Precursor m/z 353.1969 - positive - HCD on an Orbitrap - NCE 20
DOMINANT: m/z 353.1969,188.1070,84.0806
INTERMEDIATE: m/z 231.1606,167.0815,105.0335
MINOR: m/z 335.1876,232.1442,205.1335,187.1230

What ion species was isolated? [M+H]+
Which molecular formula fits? C20H24N4O2
Report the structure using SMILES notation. O=C(NC1CCCN(C(=O)c2ccccc2)C1)c1n[nH]c2c1CCCC2
